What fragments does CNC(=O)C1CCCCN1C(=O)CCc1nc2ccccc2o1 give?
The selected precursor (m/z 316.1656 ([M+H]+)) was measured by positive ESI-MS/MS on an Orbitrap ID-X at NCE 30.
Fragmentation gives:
**MAJOR (30-100%)** 174.055
**MODERATE (5-30%)** 84.081	139.086	155.081	183.077
**MINOR (0-5%)** 177.091	285.124
